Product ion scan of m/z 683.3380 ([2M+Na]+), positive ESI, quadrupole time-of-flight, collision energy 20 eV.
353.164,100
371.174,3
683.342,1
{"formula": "C19H23FN2O2"}
